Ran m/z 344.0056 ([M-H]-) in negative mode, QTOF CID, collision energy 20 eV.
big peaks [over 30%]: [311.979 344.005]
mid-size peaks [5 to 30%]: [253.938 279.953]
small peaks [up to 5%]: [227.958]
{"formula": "C12H13BrFN3O3", "rdbe": "7", "groups": "amide; methoxy; benzene ring; imidazole; aryl fluoride; aryl bromide", "smiles": "COCC(OC)C(=O)Nc1nc2cc(Br)c(F)cc2[nH]1"}
